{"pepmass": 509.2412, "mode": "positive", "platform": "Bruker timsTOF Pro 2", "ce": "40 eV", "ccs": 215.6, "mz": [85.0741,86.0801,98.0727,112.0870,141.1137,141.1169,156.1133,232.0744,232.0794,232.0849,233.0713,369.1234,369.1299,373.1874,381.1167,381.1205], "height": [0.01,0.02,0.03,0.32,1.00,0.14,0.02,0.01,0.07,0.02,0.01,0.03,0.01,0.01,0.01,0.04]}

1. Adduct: [2M+H]+
2. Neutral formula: C14H14N4O
3. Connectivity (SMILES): Cc1cc(-c2nc(CCc3ccccc3)no2)n[nH]1
4. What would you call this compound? 5-(5-methyl-1H-pyrazol-3-yl)-3-(2-phenylethyl)-1,2,4-oxadiazole
